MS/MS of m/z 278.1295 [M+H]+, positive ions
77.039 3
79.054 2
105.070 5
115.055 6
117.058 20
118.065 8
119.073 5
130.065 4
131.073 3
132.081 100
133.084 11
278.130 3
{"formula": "C17H15N3O", "diagnostic_ions": "77.039 = phenyl", "groups": "amide, aniline nitrogen, nitrile, benzene ring", "smiles": "N#Cc1cccc(NC(=O)CN2CCc3ccccc32)c1", "instrument": "Bruker timsTOF Pro 2", "collision_energy": "20/40/60 eV combined", "ccs": "173.5"}
